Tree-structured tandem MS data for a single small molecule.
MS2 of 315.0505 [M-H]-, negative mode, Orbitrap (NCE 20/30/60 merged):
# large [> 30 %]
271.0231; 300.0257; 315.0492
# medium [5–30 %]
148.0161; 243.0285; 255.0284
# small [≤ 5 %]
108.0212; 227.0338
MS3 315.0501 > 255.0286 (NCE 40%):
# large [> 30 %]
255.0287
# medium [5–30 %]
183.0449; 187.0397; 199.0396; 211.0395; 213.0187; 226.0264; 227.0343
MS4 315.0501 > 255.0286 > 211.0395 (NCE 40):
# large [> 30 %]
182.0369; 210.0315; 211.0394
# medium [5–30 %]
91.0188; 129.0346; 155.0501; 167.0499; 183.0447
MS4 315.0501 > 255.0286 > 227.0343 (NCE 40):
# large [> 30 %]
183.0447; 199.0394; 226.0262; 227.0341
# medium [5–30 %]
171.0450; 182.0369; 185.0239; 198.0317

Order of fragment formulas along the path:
C16H11O7- -(C2H4O2)-> C14H7O5- -(CO2)-> C13H7O3-
C16H11O7- -(C2H4O2)-> C14H7O5- -(CO)-> C13H7O4-
Formula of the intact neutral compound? C16H12O7
Chemotaxonomic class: O-methylated flavonoids
Name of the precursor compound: 3-O-Methylquercetin
Compound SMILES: COc1c(-c2ccc(O)c(O)c2)oc2cc(O)cc(O)c2c1=O
Found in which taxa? Cistus laurifolius, Vitex polygama and others
